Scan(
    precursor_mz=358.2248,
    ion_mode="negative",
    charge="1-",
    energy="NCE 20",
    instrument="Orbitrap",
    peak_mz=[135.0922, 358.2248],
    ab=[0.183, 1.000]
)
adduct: [M-H]-
formula: C19H29N5O2
smiles: C1CCc2c(CC(=O)NC3CCCN(C(=O)N4CCCC4)C3)n[nH]c2C1
